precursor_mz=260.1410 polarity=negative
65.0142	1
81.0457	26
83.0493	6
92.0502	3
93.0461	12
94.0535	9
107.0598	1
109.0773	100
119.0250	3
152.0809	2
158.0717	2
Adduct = [M-H]-
Candidate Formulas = C14H19N3O2 (+2.1 ppm), C12H24NO3P (-4.2 ppm), C13H24ClNO2 (-4.9 ppm), C9H19F4N3O (+7.1 ppm), C7H16FN9O (+8.0 ppm); 8 CHNOPSFCl formulas within 10 ppm
Formula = C14H19N3O2
Smiles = Cc1ccc(C(C)NC(=O)c2cc(C(C)C)[nH]n2)o1
Name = N-[1-(5-methylfuran-2-yl)ethyl]-5-(propan-2-yl)-1H-pyrazole-3-carboxamide
Instrument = Bruker timsTOF Pro 2
Collision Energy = 40 eV
Ccs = 173.6
